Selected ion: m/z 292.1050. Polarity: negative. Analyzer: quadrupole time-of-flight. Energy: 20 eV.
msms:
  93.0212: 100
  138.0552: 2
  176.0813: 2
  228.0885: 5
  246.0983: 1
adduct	[M+HCOO]-
neutral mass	247.1069
formula	C11H13N5O2
fragments	228.0885 C11H10N5O-; 93.0212 C3HN4-
smiles	N#Cc1ncn(CC(=O)N2CC(O)(C3CC3)C2)n1
